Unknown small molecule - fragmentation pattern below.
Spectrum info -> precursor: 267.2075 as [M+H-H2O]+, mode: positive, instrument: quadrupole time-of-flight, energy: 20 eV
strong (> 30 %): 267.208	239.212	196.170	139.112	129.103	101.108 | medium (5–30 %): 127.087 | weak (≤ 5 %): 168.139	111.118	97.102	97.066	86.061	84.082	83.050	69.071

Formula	C15H28N2O3
Smiles	CCCC(O)(CCC)CC(=O)N1CCCNC(=O)C1C
